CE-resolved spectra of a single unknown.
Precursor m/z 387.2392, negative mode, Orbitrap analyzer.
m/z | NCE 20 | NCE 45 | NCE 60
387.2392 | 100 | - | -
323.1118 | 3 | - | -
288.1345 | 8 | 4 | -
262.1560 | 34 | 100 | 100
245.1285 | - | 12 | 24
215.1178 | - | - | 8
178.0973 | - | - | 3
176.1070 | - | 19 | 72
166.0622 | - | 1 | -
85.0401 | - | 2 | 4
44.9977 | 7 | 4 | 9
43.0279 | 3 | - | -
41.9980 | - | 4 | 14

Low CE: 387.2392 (C21H31N4O3-) most intense. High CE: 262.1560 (C14H20N3O2-) most intense.
- What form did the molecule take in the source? [M-H]-
- Fragment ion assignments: 262.1560 C14H20N3O2-; 245.1285 C14H17N2O2-; 176.1070 C11H14NO-; 41.9980 CNO-
- Suggest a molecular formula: C21H32N4O3
- Molecular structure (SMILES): CC(C)(C)C(=O)Nc1ccc(C(=O)NCCNC(=O)NC2CCCCC2)cc1
